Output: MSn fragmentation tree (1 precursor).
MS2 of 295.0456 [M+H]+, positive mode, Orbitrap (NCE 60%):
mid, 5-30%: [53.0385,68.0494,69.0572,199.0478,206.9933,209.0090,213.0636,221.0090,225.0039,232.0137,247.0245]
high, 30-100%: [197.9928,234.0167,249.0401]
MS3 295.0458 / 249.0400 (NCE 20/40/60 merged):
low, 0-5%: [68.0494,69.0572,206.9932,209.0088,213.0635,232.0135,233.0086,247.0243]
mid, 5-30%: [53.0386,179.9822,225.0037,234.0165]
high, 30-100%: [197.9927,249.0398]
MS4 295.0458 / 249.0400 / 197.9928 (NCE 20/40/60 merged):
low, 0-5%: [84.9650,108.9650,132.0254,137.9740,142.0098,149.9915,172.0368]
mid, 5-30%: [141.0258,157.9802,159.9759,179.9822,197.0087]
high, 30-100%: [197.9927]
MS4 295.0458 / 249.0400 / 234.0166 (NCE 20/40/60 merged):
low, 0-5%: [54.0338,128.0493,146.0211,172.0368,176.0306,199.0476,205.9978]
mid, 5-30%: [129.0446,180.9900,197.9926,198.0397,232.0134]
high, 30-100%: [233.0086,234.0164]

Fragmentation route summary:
C11H11ClF3N2O2+, minus CH2O2 gives C10H9ClF3N2+, minus CH6FN gives C9H3ClF2N+
C11H11ClF3N2O2+, minus CH2O2 gives C10H9ClF3N2+, minus CH3 gives C9H6ClF3N2+
Q: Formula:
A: C11H10ClF3N2O2
Q: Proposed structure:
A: O=C(O)C1CCCN1c1ncc(C(F)(F)F)cc1Cl
Q: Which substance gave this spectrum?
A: 1-[3-chloro-5-(trifluoromethyl)pyridin-2-yl]-pyrrolidine-2-carboxylic acid
